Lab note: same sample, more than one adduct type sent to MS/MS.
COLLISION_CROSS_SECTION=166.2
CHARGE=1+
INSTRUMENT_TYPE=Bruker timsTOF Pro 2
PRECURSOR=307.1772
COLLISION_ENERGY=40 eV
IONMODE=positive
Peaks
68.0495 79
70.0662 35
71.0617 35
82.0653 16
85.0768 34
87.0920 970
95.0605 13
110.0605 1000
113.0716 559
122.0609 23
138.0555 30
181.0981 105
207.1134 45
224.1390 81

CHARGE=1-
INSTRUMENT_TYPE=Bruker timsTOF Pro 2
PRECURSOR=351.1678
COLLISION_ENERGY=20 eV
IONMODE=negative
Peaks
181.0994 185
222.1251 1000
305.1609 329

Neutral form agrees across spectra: 306.1699 from 307.1772 as [M+H]+, 306.1696 from 351.1678 as [M+HCOO]-.
Proposed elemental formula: C15H22N4O3
Write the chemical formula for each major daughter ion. from the [M+HCOO]- precursor, 305.1609 C15H21N4O3-, 222.1251 C11H16N3O2-, 181.0994 C9H13N2O2-
Compound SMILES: C=CCNC(=O)N1CCN(C(=O)Cc2c(C)noc2C)CC1
